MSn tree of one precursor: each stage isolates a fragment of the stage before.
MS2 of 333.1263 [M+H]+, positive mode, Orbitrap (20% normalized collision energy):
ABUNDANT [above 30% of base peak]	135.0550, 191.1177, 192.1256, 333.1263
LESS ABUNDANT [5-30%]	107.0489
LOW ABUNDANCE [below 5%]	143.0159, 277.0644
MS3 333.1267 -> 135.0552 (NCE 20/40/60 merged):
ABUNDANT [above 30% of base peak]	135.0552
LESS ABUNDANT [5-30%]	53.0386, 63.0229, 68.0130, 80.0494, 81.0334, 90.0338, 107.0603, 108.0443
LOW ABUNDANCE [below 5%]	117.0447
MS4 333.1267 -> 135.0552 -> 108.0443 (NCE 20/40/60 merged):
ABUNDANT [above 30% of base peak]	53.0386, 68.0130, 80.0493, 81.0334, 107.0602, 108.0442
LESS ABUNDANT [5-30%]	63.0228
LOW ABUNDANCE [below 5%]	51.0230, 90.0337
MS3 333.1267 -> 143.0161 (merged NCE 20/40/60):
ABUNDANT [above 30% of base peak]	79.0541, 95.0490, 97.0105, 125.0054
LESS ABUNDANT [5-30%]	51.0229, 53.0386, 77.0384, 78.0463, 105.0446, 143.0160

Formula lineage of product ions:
C17H21N2O3S+ -(C10H14O2S)-> C7H7N2O+ -(CHN)-> C6H6NO+
C17H21N2O3S+ -(C11H14N2O)-> C6H7O2S+
1. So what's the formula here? C17H20N2O3S
2. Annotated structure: CCCCOc1ccc(C=NNS(=O)(=O)c2ccccc2)cc1
3. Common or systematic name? N'-(4-butoxybenzylidene)benzenesulfonohydrazide
